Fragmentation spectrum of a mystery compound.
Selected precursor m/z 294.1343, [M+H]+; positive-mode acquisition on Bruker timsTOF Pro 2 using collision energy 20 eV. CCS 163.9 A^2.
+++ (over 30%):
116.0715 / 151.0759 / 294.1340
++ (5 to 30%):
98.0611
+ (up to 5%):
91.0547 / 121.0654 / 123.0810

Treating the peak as [M+H]+ leaves a neutral of 294.1343 - 1.0073 = 293.1270 Da.
At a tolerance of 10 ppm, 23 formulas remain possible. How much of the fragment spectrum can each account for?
C8H19N7O3S +0.1 ppm, 100%
C16H15N5O -2.2 ppm, 100%
C15H19NO5 +2.4 ppm, 100%
Coverage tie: C15H19NO5 and C16H15N5O. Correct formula C15H19NO5, mass error +2.4 ppm, RDBE 7.
Product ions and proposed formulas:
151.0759 C9H11O2+, loss of C6H9NO3
116.0715 C5H10NO2+, loss of C10H10O3
98.0611 C5H8NO+, loss of C10H12O4
Fragment-to-structure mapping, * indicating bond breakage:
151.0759 *Cc1c(OC)cccc1OC
116.0715 *N1CCC(C(=O)O)C1
Spectrum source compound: COc1cccc(OC)c1CC(=O)N1CCC(C(=O)O)C1, C15H19NO5.
